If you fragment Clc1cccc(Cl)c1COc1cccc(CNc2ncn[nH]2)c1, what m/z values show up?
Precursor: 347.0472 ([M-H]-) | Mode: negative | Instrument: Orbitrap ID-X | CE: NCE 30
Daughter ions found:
82.0279 29
187.0617 41
188.0695 100
201.0773 15
347.0464 12
